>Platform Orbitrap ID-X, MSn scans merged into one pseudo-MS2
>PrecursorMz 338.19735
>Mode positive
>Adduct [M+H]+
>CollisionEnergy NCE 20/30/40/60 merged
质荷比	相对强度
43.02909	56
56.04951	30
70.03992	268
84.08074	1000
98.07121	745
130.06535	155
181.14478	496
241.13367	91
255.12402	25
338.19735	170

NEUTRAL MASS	337.1903
CANDIDATE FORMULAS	C15H28FNO6 (0.0 ppm), C19H23N5O (-0.6 ppm), C19H31NS2 (+0.8 ppm), C18H27NO5 (+3.4 ppm), C16H24FN5O2 (-3.9 ppm); 11 CHNOPSFCl formulas within 5 ppm
FORMULA	C19H23N5O
SMILES	CCn1cnnc1C1CCCCN1C(=O)Cc1c[nH]c2ccccc12
NAME	1-[2-(4-ETHYL-4H-1,2,4-TRIAZOL-3-YL)PIPERIDIN-1-YL]-2-(1H-INDOL-3-YL)ETHAN-1-ONE
